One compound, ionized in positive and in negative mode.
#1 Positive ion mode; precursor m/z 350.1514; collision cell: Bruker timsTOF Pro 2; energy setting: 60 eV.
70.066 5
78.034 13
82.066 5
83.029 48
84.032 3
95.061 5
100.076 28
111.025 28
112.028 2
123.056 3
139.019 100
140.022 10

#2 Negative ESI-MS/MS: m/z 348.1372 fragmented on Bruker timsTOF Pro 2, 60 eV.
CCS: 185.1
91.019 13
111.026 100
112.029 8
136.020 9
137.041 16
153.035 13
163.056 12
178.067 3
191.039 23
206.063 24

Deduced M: 349.1441 from 350.1514 as [M+H]+; 349.1445 from 348.1372 as [M-H]-.
Predicted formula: C17H20FN3O4. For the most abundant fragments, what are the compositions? from the [M+H]+ precursor, 139.019 C7H4FO2+, 111.025 C6H4FO+, 100.076 C5H10NO+, 83.029 C5H4F+, 78.034 C5H4N+. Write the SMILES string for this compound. CC(C)c1noc(C2(NC(=O)c3cccc(F)c3O)CCOCC2)n1.
